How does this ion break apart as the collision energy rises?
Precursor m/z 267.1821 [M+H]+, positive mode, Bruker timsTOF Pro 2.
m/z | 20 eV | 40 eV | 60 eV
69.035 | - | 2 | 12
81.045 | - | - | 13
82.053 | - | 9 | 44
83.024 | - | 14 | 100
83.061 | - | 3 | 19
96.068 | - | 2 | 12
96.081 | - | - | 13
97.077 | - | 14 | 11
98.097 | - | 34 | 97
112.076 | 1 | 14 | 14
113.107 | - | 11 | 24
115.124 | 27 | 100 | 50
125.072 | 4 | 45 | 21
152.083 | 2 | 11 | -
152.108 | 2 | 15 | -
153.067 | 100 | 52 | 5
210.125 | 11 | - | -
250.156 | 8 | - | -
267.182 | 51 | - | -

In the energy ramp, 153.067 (C7H9N2O2+) starts as the base peak and 83.024 (C3H3N2O+) ends as it.
Question: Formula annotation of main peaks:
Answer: 210.125 C10H16N3O2+; 153.067 C7H9N2O2+; 152.108 C9H14NO+; 152.083 C7H10N3O+; 125.072 C6H9N2O+; 115.124 C6H15N2+; 113.107 C6H13N2+; 112.076 C6H10NO+
Question: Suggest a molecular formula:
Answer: C13H22N4O2
Question: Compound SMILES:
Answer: Cc1noc(CCCC(=O)N2CC(C)NC(C)C2)n1
